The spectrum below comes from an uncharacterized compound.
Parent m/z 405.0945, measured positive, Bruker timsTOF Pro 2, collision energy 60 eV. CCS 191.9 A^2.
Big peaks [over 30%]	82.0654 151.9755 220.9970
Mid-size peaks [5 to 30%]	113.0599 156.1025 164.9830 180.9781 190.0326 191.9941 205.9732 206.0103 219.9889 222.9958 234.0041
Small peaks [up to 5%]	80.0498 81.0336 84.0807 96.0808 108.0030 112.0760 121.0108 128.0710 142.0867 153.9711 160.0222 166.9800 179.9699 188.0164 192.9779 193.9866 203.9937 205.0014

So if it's [M+H]+, the molecule itself is 405.0945 - 1.0073 = 404.0872 Da.
Formula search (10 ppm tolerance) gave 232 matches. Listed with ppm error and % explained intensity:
C11H14ClFN10O4 0.0 ppm, 88%
C16H21FN2O5S2 -0.9 ppm, 94%
C15H17FN2O10 +1.2 ppm, 89%
C19H20N2O4S2 +1.9 ppm, 99%
The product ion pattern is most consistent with C19H20N2O4S2 (mass error +1.9 ppm, RDBE 11).
Consistent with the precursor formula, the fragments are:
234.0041 C11H8NOS2+, loss of C8H13NO3
220.9970 C10H7NOS2+, loss of C9H14NO3
219.9889 C10H6NOS2+, loss of C9H15NO3
191.9941 C9H6NS2+, loss of C10H15NO4
156.1025 C8H14NO2+, loss of C11H7NO2S2
113.0599 C6H9O2+, loss of C13H12N2O2S2
82.0654 C5H8N+, loss of C14H13NO4S2
Substructure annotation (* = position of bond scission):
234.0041 *COc1cc2sc(C)nc2c2sccc12
220.9970 *Oc1cc2sc(C)nc2c2sccc12
219.9889 *Oc1cc2sc(C)nc2c2sccc12
191.9941 *c1nc2c(cc(*)c3ccsc32)s1
The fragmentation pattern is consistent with COC(=O)C1CCN(C(=O)COc2cc3sc(C)nc3c3sccc23)CC1, formula C19H20N2O4S2.
